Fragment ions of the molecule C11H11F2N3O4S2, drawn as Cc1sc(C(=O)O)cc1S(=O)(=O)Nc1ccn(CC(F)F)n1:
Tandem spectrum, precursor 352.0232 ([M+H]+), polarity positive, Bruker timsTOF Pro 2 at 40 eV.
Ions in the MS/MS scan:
146.053[1.00] [C5H6F2N3+]; 147.061[0.36]; 220.018[0.19]; 96.057[0.16]; 186.953[0.11]; 138.048[0.10]; 177.034[0.10]; 228.028[0.08]; 156.993[0.08]; 97.059[0.08]; 242.055[0.08]; 125.006[0.07]
CCS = 173.1
